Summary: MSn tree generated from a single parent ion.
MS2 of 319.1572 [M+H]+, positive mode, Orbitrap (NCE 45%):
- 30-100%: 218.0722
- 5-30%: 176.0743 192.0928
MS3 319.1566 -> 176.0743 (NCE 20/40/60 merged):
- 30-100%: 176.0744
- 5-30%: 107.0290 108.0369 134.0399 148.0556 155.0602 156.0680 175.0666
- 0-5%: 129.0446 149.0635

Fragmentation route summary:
C16H20FN4O2+ -(C6H11N2O2)-> C10H9FN2+
formula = C16H19FN4O2
smiles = CC1(NC(=O)NCc2ccc(-n3ccnc3)c(F)c2)CCOC1
